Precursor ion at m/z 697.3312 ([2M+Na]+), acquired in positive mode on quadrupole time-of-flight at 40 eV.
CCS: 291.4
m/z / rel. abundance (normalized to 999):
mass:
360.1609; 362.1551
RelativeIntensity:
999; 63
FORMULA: C18H27NO3S
FRAGMENTS: 360.1609 C18H27NNaO3S+
